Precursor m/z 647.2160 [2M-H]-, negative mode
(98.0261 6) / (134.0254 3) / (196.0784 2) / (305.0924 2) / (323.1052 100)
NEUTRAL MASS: 324.1110
FORMULA: C18H16N2O4
SMILES: O=C(Nc1ccccc1O)c1ccc(CN2C(=O)CCC2=O)cc1
INSTRUMENT: Bruker timsTOF Pro 2
COLLISION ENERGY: stepped 20/40/60 eV
CCS: 233.2
